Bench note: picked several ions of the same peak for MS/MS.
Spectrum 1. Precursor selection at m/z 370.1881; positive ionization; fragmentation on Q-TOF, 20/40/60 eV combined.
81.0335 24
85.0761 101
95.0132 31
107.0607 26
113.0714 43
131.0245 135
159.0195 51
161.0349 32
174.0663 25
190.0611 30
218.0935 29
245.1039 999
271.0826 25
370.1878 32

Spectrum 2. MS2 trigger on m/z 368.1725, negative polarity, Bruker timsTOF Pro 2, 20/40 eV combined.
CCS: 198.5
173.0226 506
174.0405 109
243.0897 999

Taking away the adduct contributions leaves 369.1808 from 370.1881 as [M+H]+; 369.1798 from 368.1725 as [M-H]-.
Question: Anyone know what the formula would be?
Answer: C19H23N5O3
Question: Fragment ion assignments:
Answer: from the [M+H]+ precursor, 245.1039 C12H13N4O2+, 159.0195 C8H3N2O2+, 131.0245 C7H3N2O+, 113.0714 C5H9N2O+, 85.0761 C4H9N2+
Question: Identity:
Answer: 4-[4-cyano-2-(furan-2-yl)-1,3-oxazol-5-yl]-N-(2-methylcyclopentyl)piperazine-1-carboxamide
Question: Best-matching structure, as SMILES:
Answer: CC1CCCC1NC(=O)N1CCN(c2oc(-c3ccco3)nc2C#N)CC1
